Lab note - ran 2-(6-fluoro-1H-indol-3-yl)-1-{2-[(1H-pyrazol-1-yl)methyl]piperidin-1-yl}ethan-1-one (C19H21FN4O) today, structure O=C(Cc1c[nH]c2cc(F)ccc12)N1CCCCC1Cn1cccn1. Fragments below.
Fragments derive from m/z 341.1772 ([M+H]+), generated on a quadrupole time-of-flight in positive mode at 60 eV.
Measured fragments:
strong (>30%): 148.0563 [C9H7FN+]
medium (5-30%): 98.0965 [C6H12N+] 126.0916 [C7H12NO+] 128.0502
weak (<5%): 70.0651 [C4H8N+] 81.0696 [C6H9+] 101.0388 [C8H5+] 121.0449 146.0405 [C9H5FN+] 176.0513 [C10H7FNO+]
